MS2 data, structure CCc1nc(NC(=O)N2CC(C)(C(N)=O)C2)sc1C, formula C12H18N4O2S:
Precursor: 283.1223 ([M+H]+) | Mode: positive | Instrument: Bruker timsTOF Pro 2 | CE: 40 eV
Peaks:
# major (over 30%)
169.0437
# moderate (5 to 30%)
154.0203,115.0874
# minor (up to 5%)
142.0328,141.0124,86.0612,141.0486
Collision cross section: 169.1
